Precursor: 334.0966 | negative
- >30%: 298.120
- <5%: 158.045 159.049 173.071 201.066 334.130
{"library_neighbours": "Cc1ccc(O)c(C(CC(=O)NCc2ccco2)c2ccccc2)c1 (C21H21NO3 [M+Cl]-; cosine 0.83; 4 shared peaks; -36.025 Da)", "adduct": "[M+Cl]-", "neutral_mass": "299.1270", "candidate_formulas": "C8H19ClFN7O2 (-0.3 ppm), C16H17N3O3 (+0.7 ppm), C11H18ClN7O (+3.6 ppm); 15 CHNOPSFCl formulas within 5 ppm", "formula": "C16H17N3O3", "fragments": "298.120 C16H16N3O3-", "smiles": "Cc1noc(-c2ccccc2)c1NC(=O)C1CCNC(=O)C1", "instrument": "Orbitrap ID-X", "collision_energy": "15% (normalized)"}
